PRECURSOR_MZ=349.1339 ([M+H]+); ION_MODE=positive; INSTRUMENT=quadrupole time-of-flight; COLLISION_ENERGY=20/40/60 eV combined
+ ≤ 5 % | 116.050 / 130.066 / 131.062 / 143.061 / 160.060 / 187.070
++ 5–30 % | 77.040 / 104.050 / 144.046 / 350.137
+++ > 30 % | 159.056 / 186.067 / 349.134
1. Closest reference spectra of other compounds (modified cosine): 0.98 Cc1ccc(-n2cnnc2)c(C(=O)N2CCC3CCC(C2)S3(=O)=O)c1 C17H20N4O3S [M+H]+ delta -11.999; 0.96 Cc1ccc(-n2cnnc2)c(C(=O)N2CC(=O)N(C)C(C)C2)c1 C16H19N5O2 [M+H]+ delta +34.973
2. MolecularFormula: C16H20N4O3S
3. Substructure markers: 77.040 = phenyl
4. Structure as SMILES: O=S1(=O)C(C)CN(C(=O)c2cc(C)ccc2-n2cnnc2)CC1C
